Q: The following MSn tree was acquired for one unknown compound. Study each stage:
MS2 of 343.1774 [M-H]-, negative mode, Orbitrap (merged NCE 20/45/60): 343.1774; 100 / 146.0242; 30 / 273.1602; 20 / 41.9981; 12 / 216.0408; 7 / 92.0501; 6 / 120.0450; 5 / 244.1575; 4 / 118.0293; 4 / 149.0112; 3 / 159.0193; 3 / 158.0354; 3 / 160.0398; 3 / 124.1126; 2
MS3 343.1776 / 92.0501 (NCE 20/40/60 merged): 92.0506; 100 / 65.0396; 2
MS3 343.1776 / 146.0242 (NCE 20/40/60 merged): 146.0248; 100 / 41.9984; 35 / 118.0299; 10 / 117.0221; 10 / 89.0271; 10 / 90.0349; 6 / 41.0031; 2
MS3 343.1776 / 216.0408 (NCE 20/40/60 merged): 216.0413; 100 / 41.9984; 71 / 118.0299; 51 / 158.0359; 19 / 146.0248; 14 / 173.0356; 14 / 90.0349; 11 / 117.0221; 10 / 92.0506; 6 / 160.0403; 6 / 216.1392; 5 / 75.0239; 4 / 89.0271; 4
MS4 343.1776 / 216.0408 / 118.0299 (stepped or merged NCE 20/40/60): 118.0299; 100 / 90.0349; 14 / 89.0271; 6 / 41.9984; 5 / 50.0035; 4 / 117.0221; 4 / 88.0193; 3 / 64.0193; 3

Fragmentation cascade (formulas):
C18H23N4O3-, minus C12H17N3O3 gives C6H6N-
C18H23N4O3-, minus C10H19N3O gives C8H4NO2-
C18H23N4O3-, minus C8H17N gives C10H6N3O3-, minus C3H2N2O2 gives C7H4NO-
{"formula": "C18H24N4O3", "smiles": "CC1CCN(C(=O)Nc2ccc(C3=NNC(=O)CO3)cc2)CC1(C)C"}
